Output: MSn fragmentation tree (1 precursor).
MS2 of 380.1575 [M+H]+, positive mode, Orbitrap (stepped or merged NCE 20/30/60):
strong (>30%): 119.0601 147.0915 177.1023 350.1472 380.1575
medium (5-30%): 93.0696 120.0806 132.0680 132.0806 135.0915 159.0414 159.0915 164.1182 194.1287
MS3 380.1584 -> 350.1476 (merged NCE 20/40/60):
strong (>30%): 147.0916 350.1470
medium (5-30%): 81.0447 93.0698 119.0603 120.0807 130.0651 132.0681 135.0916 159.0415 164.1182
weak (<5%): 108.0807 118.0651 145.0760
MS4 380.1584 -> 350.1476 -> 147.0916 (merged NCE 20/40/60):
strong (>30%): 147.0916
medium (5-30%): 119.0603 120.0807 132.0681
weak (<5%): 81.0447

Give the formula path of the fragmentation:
C19H21F3N3O2+ -(CH2O)-> C18H19F3N3O+ -(C9H8F3NO)-> C9H11N2+
{"formula": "C19H20F3N3O2", "smiles": "O=C(Cc1ccc(C(F)(F)F)cc1)N1CCc2[nH]cnc2C12CCOCC2"}
